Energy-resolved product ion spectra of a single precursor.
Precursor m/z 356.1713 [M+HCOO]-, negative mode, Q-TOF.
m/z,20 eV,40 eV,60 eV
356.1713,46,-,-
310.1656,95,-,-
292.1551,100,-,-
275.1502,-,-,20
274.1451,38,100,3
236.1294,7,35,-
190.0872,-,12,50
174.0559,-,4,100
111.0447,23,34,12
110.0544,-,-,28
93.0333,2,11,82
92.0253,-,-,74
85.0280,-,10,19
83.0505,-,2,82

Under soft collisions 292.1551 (C16H22NO4-) leads; under hard collisions 174.0559 (C10H8NO2-) leads.
Fragments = 310.1656 C16H24NO5-, 292.1551 C16H22NO4-, 274.1451 C16H20NO3-, 236.1294 C13H18NO3-, 190.0872 C11H12NO2-, 174.0559 C10H8NO2-, 111.0447 C6H7O2-, 93.0333 C6H5O-
Formula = C16H25NO5
Smiles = CC1(C)C(NC(=O)C2=CC(O)C(O)C(O)C2)C2CCCOC21
